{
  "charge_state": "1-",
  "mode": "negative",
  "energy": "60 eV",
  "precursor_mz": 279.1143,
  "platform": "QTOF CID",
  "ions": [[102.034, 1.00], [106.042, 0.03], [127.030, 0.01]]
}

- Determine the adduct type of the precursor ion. [M-H]-
- What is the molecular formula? C17H16N2O2
- In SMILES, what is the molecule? COc1ccc(CCNC(=O)c2ccc(C#N)cc2)cc1
- Assigned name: 4-cyano-N-[2-(4-methoxyphenyl)ethyl]benzamide
